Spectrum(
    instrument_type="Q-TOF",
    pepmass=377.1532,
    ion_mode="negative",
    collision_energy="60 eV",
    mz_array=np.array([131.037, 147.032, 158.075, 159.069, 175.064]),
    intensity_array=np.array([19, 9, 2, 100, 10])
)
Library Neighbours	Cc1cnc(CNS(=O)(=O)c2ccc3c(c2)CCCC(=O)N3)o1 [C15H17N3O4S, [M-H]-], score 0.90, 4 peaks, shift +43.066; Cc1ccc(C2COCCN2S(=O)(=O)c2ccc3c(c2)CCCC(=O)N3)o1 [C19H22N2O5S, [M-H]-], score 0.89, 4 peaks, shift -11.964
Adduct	[M-H]-
Candidate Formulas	C22H22F4O (-0.5 ppm), C16H30ClF3O2S (-0.6 ppm), C19H26N2O4S (-2.3 ppm), C27H22O2 (-4.0 ppm), C17H25F3N2O2S (+4.2 ppm); 94 CHNOPSFCl formulas within 10 ppm
Formula	C19H26N2O4S
Fragments	159.069 C10H9NO-
Smiles	C1CCN(S(=O)(=O)c2ccc3c(c2)CCCC(=O)N3)C1C1CCOCC1
